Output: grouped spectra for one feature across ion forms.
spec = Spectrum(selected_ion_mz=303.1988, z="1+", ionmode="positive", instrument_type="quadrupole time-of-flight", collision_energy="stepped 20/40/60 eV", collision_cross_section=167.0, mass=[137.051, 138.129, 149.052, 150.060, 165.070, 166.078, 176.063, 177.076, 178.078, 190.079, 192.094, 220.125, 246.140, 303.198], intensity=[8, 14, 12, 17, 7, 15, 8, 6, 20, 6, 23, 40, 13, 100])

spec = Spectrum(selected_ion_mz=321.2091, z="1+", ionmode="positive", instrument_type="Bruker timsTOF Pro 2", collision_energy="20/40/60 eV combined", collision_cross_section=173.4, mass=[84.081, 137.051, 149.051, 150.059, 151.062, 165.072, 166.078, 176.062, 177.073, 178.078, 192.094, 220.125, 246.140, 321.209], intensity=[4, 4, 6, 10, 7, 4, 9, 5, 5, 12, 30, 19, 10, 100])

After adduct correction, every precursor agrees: 320.2021 from 303.1988 as [M+H-H2O]+; 320.2018 from 321.2091 as [M+H]+.
Q: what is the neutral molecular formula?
C17H25FN4O
Q: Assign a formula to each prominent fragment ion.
from the [M+H-H2O]+ precursor, 220.125 C12H15FN3+; 192.094 C10H11FN3+; 178.078 C9H9FN3+; 166.078 C8H9FN3+; 150.060 C8H7FN2+
Structure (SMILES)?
C1(CC)CN(c2nc3ccc(F)cc3n2C)CCN1CC(C)O
